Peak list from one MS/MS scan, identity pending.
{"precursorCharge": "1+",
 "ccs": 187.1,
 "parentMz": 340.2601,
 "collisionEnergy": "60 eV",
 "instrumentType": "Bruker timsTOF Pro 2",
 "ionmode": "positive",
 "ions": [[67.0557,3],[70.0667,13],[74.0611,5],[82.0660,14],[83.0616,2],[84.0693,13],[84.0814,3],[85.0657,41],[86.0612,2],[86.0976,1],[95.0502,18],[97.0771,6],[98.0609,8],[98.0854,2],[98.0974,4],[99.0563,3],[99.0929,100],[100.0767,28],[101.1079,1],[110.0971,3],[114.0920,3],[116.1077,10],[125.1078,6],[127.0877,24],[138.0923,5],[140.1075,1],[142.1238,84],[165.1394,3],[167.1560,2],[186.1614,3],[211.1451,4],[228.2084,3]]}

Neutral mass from [M+H]+: 340.2601 - 1.0073 = 339.2528 Da.
formula_candidates=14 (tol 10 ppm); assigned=C18H33N3O3; error=+1.9 ppm; rdbe=4
The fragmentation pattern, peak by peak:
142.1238 C8H16NO+, loss of C10H18N2O2
127.0877 C6H11N2O+, loss of C12H23NO2
100.0767 C5H10NO+, loss of C13H24N2O2; methylene-morpholinium
99.0929 C5H11N2+, loss of C13H23NO3
85.0657 C5H9O+, loss of C13H25N3O2
Identification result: 1-(4-{[4-(propan-2-yl)morpholin-2-yl]methyl}piperazine-1-carbonyl)cyclopentan-1-ol (C18H33N3O3) with SMILES CC(C)N1CCOC(CN2CCN(C(=O)C3(O)CCCC3)CC2)C1.
